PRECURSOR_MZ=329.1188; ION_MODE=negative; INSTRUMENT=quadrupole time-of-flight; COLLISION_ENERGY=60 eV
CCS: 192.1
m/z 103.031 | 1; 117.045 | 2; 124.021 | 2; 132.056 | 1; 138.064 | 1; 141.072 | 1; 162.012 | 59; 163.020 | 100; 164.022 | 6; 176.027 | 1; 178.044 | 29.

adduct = [M-H]-
neutral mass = 330.1263
formula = C15H18N6OS
smiles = c1nc(NCc2cnc(COC)nc2N)c2cc(CC)sc2n1
